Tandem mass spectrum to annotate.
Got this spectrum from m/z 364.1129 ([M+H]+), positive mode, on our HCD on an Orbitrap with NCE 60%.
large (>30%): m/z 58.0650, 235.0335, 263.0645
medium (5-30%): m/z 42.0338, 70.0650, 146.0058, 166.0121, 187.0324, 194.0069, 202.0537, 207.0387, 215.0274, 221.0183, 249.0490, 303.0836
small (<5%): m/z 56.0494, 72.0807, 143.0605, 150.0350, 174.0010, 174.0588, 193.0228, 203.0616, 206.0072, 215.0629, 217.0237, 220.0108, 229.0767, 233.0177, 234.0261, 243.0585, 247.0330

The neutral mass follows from [M+H]+ as 364.1129 - 1.0073 = 363.1056 Da.
Candidates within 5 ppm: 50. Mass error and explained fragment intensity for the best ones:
C10H18N7O6P 0.0 ppm, 87%
C11H17F4N3O6 +0.8 ppm, 92%
C17H18FN3O3S +0.9 ppm, 100%
C15H23FNO4PS -3.6 ppm, 95%
C11H19FN7O2PS +3.8 ppm, 99%
Fragment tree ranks C17H18FN3O3S first (+0.9 ppm, RDBE 10).
Main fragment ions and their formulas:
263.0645 C13H12FN2OS+, loss of C4H7NO2
235.0335 C11H8FN2OS+, loss of C6H11NO2
221.0183 C10H6FN2OS+, loss of C7H13NO2
215.0274 C11H7N2OS+, loss of C6H12FNO2
207.0387 C10H8FN2S+, loss of C7H11NO3
194.0069 C9H5FNOS+, loss of C8H14N2O2
70.0650 C4H8N+, loss of C13H11FN2O3S
58.0650 C3H8N+, loss of C14H11FN2O3S
42.0338 C2H4N+, loss of C15H15FN2O3S
This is Rufloxacin (C17H18FN3O3S): CN1CCN(c2c(F)cc3c(=O)c(C(=O)O)cn4c3c2SCC4)CC1
To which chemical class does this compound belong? Organoheterocyclic compounds > Quinolines and derivatives > Quinoline carboxylic acids
